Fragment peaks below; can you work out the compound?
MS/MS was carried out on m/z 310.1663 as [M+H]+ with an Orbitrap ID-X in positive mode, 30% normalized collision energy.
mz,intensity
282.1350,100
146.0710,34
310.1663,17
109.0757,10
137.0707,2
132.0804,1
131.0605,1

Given [M+H]+, one obtains M = 310.1663 - 1.0073 = 309.1590 Da.
Searched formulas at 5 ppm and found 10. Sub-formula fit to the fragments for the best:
C17H19N5O +0.2 ppm, 100%
C9H21ClFN9 -0.7 ppm, 74%
C9H23N7O3S +2.3 ppm, 74%
C14H20FN5O2 -3.5 ppm, 100%
C12H19F4N5 +4.4 ppm, 74%
Fragment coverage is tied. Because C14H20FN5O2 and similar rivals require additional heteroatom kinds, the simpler C17H19N5O is chosen (+0.2 ppm; RDBE 11).
Annotated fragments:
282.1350 C15H16N5O+, loss of ethylene (C2H4)
146.0710 C8H8N3+, loss of C9H12N2O
109.0757 C6H9N2+, loss of C11H11N3O
We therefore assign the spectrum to Cc1nn(C)cc1Cc1nc(C2(c3ccncc3)CCC2)no1, a compound of formula C17H19N5O.
